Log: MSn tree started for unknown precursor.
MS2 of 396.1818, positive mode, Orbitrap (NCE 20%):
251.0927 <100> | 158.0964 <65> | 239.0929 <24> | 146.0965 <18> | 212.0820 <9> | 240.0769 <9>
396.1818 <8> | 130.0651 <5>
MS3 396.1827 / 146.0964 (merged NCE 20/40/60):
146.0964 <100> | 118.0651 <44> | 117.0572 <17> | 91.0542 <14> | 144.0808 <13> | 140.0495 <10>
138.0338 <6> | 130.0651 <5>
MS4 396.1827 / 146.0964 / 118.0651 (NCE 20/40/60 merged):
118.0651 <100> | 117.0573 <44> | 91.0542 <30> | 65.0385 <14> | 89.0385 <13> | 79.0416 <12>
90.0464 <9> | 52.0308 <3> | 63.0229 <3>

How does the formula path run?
C24H22N5O+, minus C14H10N4O gives C10H12N+, minus C2H4 gives C8H8N+
1. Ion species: [M+H]+
2. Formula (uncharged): C24H21N5O
3. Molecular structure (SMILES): O=C(c1cc(-c2cnc3[nH]ccc3c2)ccn1)N1CC2(CCC2)C1c1cccnc1
